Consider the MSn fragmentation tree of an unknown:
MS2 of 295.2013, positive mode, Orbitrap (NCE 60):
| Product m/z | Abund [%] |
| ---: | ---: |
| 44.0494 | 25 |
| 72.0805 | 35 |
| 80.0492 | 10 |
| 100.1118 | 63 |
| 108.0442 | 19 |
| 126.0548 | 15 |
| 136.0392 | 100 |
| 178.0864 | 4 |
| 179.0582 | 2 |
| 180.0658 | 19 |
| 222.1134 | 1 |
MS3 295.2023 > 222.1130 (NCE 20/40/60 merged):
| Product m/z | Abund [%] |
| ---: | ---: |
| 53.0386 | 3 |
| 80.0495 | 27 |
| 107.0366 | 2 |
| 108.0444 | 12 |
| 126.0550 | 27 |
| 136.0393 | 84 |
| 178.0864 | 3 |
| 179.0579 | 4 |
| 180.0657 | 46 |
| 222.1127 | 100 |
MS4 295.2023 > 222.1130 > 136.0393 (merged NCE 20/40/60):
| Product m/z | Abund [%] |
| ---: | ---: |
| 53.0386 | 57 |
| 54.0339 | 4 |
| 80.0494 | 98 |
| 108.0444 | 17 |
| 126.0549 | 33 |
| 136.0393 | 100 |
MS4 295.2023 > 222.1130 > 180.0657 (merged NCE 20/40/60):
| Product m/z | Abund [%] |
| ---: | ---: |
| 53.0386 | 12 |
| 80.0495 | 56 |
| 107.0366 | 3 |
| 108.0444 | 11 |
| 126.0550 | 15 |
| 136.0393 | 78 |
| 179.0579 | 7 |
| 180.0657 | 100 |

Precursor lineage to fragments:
C16H27N2O3+ -(C4H11N)-> C12H16NO3+ -(C5H10O)-> C7H6NO2+
C16H27N2O3+ -(C4H11N)-> C12H16NO3+ -(C3H6)-> C9H10NO3+
ADDUCT	[M+H]+
FORMULA	C16H26N2O3
NAME	proparacaine
SMILES	CCCOc1ccc(C(=O)OCCN(CC)CC)cc1N
